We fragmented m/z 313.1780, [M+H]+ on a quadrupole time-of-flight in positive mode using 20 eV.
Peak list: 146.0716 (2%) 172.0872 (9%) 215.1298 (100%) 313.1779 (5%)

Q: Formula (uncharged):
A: C16H20N6O
Q: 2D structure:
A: CCc1nnc(CN2CCCN(c3ncccc3C#N)CC2)o1
